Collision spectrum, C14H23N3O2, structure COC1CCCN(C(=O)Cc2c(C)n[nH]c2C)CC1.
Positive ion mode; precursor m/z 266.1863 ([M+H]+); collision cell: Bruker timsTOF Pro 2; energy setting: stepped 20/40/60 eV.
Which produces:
68.0497,8(C4H6N+) 98.0968,38(C6H12N+) 109.0764,100(C6H9N2+) 130.1230,14(C7H16NO+) 137.0715,26(C7H9N2O+) 234.1606,24(C13H20N3O+)
266.1866,61(C14H24N3O2+)
Collision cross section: 166.2
